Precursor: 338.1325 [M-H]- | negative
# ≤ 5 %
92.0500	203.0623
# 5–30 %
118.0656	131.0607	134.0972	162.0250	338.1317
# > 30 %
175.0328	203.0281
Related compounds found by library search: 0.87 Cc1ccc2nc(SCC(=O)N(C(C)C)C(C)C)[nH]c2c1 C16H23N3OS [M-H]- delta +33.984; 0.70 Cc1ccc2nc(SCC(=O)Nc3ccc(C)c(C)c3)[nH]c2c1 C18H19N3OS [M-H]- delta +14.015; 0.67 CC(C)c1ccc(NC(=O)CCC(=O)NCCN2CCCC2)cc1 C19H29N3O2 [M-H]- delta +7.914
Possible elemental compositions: C18H23ClFNO2 (-1.1 ppm), C11H22F5N3OS (-1.8 ppm), C19H21N3OS (-2.2 ppm), C19H18FN3O2 (+4.3 ppm); 27 CHNOPSFCl formulas within 5 ppm
Composition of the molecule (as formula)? C19H21N3OS
State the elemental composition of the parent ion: C19H20N3OS-
Annotated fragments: 203.0281 C10H7N2OS-, 175.0328 C9H7N2S-, 162.0250 C8H6N2S-, 134.0972 C9H12N-, 131.0607 C8H7N2-, 118.0656 C8H8N-
Mass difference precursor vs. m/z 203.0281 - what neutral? C9H13N
Elucidated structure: Cc1cccc2[nH]c(SCC(=O)N(c3ccccc3)C(C)C)nc12
MS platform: Orbitrap ID-X
CE: stepped or merged NCE 20/30/60
